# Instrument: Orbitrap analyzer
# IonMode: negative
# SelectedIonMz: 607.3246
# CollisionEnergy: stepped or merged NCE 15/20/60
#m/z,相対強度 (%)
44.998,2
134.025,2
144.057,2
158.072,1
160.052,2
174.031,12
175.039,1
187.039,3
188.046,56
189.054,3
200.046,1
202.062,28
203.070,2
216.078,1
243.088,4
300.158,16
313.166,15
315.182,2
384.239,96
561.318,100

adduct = [M+HCOO]-
candidate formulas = C22H52FN6O3PS2 (0.0 ppm), C31H42N6O4 (-0.6 ppm), C27H53ClF2O5S (-1.1 ppm), C34H46F4S (+1.4 ppm), C32H43FN6S (+1.8 ppm); 122 CHNOPSFCl formulas within 5 ppm
formula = C31H42N6O4
neutral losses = CH2O2 (formic acid from the adduct) to 561.318
class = Piperazines
smiles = COc1cc2c(N3CCN(C(=O)Nc4ccc(OC(C)C)cc4)CC3)ncnc2cc1OCCCN1CCCCC1
name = Tandutinib
